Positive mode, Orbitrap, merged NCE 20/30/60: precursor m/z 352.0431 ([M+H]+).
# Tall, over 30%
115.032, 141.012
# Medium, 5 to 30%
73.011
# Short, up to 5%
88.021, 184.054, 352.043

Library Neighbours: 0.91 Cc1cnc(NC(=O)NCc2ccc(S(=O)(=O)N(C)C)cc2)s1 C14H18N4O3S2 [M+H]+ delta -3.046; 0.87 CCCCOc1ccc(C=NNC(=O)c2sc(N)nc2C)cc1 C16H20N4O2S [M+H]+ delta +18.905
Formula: C14H13N3O4S2
Fragments: 184.054 C7H10N3OS+; 141.012 C5H5N2OS+; 115.032 C4H7N2S+
Class: Organoheterocyclic compounds > Benzothiazines
Smiles: Cc1cnc(NC(=O)C2=C(O)c3ccccc3S(=O)(=O)N2C)s1
Name: meloxicam
